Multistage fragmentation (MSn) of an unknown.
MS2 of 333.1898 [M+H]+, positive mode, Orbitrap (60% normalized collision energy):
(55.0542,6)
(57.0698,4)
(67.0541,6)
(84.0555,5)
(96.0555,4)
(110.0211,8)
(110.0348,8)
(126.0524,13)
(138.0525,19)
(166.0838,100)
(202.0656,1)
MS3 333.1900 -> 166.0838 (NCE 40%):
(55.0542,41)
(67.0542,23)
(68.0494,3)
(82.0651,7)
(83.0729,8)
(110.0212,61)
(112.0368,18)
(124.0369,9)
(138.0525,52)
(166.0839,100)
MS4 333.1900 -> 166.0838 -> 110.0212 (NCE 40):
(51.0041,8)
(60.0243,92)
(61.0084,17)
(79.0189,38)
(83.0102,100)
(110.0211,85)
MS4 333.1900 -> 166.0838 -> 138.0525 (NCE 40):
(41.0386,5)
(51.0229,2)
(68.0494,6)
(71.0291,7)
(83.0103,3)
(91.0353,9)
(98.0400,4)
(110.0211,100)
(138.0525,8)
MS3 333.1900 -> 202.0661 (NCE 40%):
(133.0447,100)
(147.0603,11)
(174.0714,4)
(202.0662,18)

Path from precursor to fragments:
C15H24F3N4O+ -(C8H13N3O)-> C7H11F3N+ -(C4H8)-> C3H3F3N+
C15H24F3N4O+ -(C8H13N3O)-> C7H11F3N+ -(C2H4)-> C5H7F3N+
{"formula": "C15H23F3N4O", "smiles": "CC(C)(C)n1cc(NC(=O)C2CCCN(CC(F)(F)F)C2)cn1"}
